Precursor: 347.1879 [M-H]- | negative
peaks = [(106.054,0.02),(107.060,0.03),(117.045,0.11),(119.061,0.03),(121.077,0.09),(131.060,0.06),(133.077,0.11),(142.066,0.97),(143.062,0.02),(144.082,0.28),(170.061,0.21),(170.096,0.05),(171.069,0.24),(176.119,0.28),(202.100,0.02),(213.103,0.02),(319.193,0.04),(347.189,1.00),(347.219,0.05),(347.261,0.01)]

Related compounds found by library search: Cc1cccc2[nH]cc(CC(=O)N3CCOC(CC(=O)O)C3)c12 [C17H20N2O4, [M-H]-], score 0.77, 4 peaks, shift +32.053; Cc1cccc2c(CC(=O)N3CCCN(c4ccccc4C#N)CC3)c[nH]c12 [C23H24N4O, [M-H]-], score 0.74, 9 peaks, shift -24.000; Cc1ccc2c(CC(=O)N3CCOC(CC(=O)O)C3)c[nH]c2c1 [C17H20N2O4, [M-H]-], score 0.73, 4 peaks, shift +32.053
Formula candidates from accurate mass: C21H24N4O (+0.5 ppm), C19H29N2O2P (-4.3 ppm), C12H27F3N4O4 (-9.4 ppm); 35 CHNOPSFCl formulas within 10 ppm
Deduce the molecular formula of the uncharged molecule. C21H24N4O
Parent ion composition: C21H23N4O-
For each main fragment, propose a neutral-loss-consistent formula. 176.119 C10H14N3-; 170.061 C11H8NO-; 144.082 C10H10N-; 142.066 C10H8N-; 133.077 C8H9N2-
Best-matching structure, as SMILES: Cc1ccncc1N1CCN(C(=O)Cc2c[nH]c3c(C)cccc23)CC1
Instrument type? Bruker timsTOF Pro 2
Which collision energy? 40 eV
Collision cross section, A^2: 182.3
